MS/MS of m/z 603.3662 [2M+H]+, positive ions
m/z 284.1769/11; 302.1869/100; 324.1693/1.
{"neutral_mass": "301.1790", "formula": "C17H23N3O2", "rdbe": "8", "groups": "alcohol, nitrile, urea, benzene ring", "smiles": "CC1(CNC(=O)NCc2cccc(C#N)c2)CCCCC1O", "instrument": "Bruker timsTOF Pro 2", "collision_energy": "20 eV", "ccs": "235.2"}
